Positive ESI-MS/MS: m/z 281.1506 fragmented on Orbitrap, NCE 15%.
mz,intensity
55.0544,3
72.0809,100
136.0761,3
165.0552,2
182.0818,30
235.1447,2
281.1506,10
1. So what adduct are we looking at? [M+H]+
2. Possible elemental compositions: C15H16N6 (-1.1 ppm), C14H20N2O4 (+3.6 ppm), C12H22F2N2OS (+4.4 ppm); 10 CHNOPSFCl formulas within 5 ppm
3. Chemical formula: C14H20N2O4
4. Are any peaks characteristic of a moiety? 136.0761 = tyrosine immonium; 72.0809 = valine immonium
5. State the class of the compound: Organic acids and derivatives > Carboxylic acids and derivatives > Amino acids, peptides, and analogues
6. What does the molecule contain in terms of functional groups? carboxylic acid, amide, phenol, primary amine, benzene ring
7. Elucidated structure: CC(C)C(N)C(=O)NC(Cc1ccc(O)cc1)C(=O)O
8. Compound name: Val-Tyr
